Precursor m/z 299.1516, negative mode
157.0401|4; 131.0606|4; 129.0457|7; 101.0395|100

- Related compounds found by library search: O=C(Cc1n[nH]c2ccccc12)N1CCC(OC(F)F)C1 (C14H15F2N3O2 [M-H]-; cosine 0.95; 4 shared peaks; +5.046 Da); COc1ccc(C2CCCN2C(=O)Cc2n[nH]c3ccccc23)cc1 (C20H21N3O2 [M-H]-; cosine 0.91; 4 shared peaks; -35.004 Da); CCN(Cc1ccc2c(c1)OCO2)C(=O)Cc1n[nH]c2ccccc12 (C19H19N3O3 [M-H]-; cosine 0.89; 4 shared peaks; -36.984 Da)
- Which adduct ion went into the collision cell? [M-H]-
- What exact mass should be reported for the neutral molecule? 300.1586
- Predicted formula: C16H20N4O2
- Precursor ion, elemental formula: C16H19N4O2-
- Write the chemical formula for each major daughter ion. 157.0401 C9H5N2O-; 131.0606 C8H7N2-; 129.0457 C8H5N2-
- Exam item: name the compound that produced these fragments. 2-{1-[2-(1H-indazol-3-yl)acetyl]piperidin-3-yl}acetamide
- Deduced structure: NC(=O)CC1CCCN(C(=O)Cc2n[nH]c3ccccc23)C1
- Instrument: Bruker timsTOF Pro 2
- Which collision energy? 60 eV
- Collision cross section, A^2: 165.0
